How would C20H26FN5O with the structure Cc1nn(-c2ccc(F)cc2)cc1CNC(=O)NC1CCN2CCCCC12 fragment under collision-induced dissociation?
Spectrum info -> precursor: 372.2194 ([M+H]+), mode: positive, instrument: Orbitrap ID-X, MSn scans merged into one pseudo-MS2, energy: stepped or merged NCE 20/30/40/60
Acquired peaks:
strong (>30%): 96.0807 124.1120 141.1385 148.0556 189.0822
medium (5-30%): 55.0542 75.0229 109.0448 121.0448 122.0964 167.1179 177.0823
